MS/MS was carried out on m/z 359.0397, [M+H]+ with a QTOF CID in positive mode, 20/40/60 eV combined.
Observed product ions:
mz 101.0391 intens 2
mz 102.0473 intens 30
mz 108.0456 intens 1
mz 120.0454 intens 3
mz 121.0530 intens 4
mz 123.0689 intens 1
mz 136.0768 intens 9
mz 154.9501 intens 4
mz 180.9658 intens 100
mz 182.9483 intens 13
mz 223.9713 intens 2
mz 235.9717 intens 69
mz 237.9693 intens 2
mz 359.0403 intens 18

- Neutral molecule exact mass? 358.0317
- Which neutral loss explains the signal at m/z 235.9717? C7H9NO
- What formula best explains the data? C17H15BrN2O2
- Identify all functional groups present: methoxy, aniline nitrogen, benzene ring, aryl bromide
- Structure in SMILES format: COc1ccccc1NCc1ncc(-c2ccccc2Br)o1
- Proper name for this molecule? N-{[5-(2-bromophenyl)-1,3-oxazol-2-yl]methyl}-2-methoxyaniline
